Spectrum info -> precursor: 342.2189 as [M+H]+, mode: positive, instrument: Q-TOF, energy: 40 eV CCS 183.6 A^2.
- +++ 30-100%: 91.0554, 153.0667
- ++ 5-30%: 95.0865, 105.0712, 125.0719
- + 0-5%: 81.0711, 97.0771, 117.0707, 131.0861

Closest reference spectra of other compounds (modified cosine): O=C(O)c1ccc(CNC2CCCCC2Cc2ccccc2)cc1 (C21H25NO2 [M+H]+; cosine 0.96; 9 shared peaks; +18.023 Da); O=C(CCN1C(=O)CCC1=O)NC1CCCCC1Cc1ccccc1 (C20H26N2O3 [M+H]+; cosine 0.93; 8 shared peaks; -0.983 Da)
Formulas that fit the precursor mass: C10H28FN9OS (-1.6 ppm), C14H29F2N3O4 (-2.9 ppm), C20H27N3O2 (+3.8 ppm), C10H25F2N9O2 (+5.0 ppm), C25H27N (-8.0 ppm); 27 CHNOPSFCl formulas within 10 ppm
Which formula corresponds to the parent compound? C20H27N3O2
Proposed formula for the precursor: C20H28N3O2+
Peak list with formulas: 153.0667 C7H9N2O2+; 125.0719 C6H9N2O+; 105.0712 C8H9+; 95.0865 C7H11+; 91.0554 C7H7+
Any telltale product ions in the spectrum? 91.0554 = benzyl/tropylium
Annotation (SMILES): Cc1noc(CCCC(=O)NC(Cc2ccccc2)C2CCCC2)n1
